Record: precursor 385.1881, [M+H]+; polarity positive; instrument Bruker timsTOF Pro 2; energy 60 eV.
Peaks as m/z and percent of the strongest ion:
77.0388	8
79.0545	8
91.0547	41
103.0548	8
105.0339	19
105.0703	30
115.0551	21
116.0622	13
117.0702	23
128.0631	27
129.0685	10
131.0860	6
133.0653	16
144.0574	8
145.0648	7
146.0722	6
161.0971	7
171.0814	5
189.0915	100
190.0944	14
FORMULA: C20H24N4O4
SMILES: O=C(O)c1cn(C2CCCN(C(=O)c3ccc(C4CCOCC4)cc3)C2)nn1
